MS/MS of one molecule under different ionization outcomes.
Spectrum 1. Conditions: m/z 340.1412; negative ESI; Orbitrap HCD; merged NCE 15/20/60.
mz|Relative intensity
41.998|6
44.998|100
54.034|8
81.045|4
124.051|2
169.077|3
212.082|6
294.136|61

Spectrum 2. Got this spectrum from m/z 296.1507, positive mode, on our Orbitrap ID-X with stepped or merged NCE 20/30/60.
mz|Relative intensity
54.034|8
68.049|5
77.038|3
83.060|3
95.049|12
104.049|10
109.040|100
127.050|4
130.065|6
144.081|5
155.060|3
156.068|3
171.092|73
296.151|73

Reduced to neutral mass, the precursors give 295.1430 from 340.1412 as [M+HCOO]-; 295.1434 from 296.1507 as [M+H]+.
FORMULA	C16H17N5O
FRAGMENTS	from the [M+HCOO]- precursor, 294.136 C16H16N5O-; 212.082 C12H10N3O-; 81.045 C4H5N2-; 54.034 C3H4N-; 41.998 CNO-
SMILES	Cn1nccc1C(=O)NCCc1cnn(-c2ccccc2)c1
